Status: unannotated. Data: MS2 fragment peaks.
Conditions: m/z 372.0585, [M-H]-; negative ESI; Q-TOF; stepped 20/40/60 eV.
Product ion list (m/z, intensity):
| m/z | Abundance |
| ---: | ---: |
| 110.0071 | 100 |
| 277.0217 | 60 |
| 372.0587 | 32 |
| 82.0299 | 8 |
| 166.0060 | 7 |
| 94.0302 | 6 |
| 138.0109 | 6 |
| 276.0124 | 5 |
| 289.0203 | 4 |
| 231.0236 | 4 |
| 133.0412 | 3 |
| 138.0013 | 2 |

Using [M-H]-, the arithmetic 372.0585 + 1.0073 gives 373.0658 Da for M.
formula_candidates=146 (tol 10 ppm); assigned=C18H16ClN3O2S; error=+1.6 ppm; rdbe=12
Fragment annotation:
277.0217 C13H10ClN2OS-, loss of C5H5NO
166.0060 C8H5ClNO-, loss of C10H10N2OS
110.0071 C5H4NS-, loss of C13H11ClN2O2
94.0302 C5H4NO-, loss of C13H11ClN2OS
82.0299 C4H4NO-, loss of C14H11ClN2OS
Which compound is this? N-[(3-chlorophenyl)methyl]-2-{[(5-methyl-1,2-oxazol-3-yl)methyl]sulfanyl}pyridine-3-carboxamide, C18H16ClN3O2S, SMILES C(Sc1ncccc1C(=O)NCc1cccc(Cl)c1)c1cc(C)on1.
